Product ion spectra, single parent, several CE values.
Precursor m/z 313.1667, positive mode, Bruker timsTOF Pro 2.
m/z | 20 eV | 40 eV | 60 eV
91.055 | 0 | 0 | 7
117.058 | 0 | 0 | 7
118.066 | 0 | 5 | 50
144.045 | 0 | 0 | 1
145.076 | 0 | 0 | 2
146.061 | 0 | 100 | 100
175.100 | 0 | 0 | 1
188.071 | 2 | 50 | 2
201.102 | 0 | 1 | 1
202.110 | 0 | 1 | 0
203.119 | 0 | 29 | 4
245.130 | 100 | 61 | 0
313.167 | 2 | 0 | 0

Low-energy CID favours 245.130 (C14H17N2O2+), whereas high-energy CID favours 146.061 (C9H8NO+).
Q: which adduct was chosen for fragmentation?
[M+H]+
Based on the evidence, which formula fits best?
C17H20N4O2
2D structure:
O=C(C)N1CCc2cc(C(=O)NC(C)Cn3ccnc3)ccc21
